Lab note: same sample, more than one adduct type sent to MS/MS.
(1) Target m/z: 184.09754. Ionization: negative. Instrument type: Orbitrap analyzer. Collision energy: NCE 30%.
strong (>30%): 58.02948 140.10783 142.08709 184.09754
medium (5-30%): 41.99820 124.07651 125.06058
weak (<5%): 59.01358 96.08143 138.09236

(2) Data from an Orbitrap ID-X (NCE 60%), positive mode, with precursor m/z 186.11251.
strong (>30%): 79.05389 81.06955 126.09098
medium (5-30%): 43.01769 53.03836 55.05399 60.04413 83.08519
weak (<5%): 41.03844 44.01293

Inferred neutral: 185.1048 from 184.09754 as [M-H]-, 185.1052 from 186.11251 as [M+H]+
1. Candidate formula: C9H15NO3
2. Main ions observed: from the [M+H]+ precursor, 126.09098 C7H12NO+; 81.06955 C6H9+; 79.05389 C6H7+; 60.04413 C2H6NO+; 43.01769 C2H3O+
3. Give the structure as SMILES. CC(=O)NC1CCC(C(=O)O)CC1
4. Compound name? 4-acetamidocyclohexane-1-carboxylic acid
